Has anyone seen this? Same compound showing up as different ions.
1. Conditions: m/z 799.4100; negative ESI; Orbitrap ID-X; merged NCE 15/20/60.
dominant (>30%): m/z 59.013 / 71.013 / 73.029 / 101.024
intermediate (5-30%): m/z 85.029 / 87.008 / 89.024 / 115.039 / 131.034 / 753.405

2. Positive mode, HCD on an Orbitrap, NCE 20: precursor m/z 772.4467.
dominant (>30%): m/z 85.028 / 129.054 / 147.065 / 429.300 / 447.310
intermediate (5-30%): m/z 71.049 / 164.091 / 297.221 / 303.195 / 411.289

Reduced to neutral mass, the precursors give 754.4118 from 799.4100 as [M+HCOO]-; 754.4129 from 772.4467 as [M+NH4]+.
Q: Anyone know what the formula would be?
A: C39H62O14
Q: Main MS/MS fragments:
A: from the [M+HCOO]- precursor, 101.024 C4H5O3-; 87.008 C3H3O3-; 73.029 C3H5O2-; 71.013 C3H3O2-; 59.013 C2H3O2-
Q: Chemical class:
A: Lipids and lipid-like molecules / Steroids and steroid derivatives
Q: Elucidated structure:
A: C1CC2(C)C(CC3OC4(CCC(C)CO4)C(C)C32O)C2CC(=O)C3CC(OC4OC(CO)C(O)C(O)C4OC4OC(C)C(O)C(O)C4O)CCC3(C)C12
Q: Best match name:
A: 25(R)-3
